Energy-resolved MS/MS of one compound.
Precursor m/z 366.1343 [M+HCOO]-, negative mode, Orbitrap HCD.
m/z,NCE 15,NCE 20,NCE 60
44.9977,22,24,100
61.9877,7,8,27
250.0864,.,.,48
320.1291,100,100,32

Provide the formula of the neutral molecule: C20H19NO3. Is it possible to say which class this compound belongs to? Organic oxygen compounds > Organooxygen compounds. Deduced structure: Cc1c(C(=O)c2ccccc2)oc2cc(NC(=O)C(C)C)ccc12.
